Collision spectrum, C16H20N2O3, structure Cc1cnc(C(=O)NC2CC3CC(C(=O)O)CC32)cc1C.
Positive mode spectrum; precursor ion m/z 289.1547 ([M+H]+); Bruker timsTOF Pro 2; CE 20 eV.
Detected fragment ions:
| Product m/z | Int. |
| --- | --- |
| 77.0383 | 3 |
| 91.0545 | 4 |
| 93.0702 | 36 |
| 106.0652 | 8 |
| 111.0802 | 3 |
| 121.0649 | 7 |
| 133.0766 | 6 |
| 134.0604 | 25 |
| 139.0753 | 5 |
| 151.0869 | 100 |
| 177.1029 | 3 |
| 243.1493 | 13 |
| 271.1445 | 24 |
| 289.1551 | 74 |
CCS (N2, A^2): 173.6
